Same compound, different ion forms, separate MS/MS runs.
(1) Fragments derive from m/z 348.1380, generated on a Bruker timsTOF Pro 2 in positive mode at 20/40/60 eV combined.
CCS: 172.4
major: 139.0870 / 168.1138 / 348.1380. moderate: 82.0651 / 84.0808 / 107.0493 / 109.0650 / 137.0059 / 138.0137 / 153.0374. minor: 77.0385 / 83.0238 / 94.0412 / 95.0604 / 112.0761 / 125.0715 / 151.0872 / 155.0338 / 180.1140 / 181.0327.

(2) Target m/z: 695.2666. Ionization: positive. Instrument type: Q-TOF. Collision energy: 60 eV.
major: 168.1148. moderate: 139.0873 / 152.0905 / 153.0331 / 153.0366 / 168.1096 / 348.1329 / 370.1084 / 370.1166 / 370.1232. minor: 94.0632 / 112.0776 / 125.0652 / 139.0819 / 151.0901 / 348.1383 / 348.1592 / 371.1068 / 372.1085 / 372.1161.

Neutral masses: 347.1307 from 348.1380 as [M+H]+; 347.1297 from 695.2666 as [2M+H]+.
1. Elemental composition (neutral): C17H21N3O3S
2. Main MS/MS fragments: from the [M+H]+ precursor, 168.1138 C8H14N3O+, 153.0374 C8H9OS+, 139.0870 C7H11N2O+, 109.0650 C7H9O+, 84.0808 C5H10N+
3. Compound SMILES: COc1cccc(SCC(=O)N2CCCC(c3nc(C)no3)C2)c1
